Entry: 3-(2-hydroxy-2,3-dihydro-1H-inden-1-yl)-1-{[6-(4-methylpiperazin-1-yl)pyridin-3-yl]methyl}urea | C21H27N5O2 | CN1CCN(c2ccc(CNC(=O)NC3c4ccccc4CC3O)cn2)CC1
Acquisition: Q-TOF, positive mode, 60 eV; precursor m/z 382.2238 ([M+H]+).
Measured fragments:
(176.083,100.0) [C9H10N3O+] (134.084,26.2) [C8H10N2+] (133.077,15.1) [C8H9N2+] (202.098,8.7) [C11H12N3O+] (106.066,8.6) [C7H8N+] (121.077,6.8) [C7H9N2+] (133.040,5.5) [C7H5N2O+] (190.135,4.8) [C11H16N3+] (147.092,4.5) [C9H11N2+] (98.084,3.6) [C5H10N2+] (161.108,3.2) [C10H13N2+] (150.103,3.2) [C8H12N3+] (160.100,2.9) [C10H12N2+] (146.084,2.8) [C9H10N2+] (119.061,2.3) [C7H7N2+].
Collision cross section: 195.8
